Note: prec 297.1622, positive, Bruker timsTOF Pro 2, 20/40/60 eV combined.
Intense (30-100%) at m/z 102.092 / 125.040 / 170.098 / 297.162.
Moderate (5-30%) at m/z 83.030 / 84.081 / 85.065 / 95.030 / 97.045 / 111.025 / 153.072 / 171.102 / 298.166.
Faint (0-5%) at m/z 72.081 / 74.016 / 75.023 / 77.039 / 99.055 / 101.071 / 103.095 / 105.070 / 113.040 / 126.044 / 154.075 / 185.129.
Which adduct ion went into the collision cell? [M+H]+. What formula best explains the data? C15H21FN2O3. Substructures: urea, benzene ring, aryl fluoride. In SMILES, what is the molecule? CC(COc1ccc(F)cc1)NC(=O)NC1CCOC1C. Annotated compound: 1-[1-(4-fluorophenoxy)propan-2-yl]-3-(2-methyloxolan-3-yl)urea.
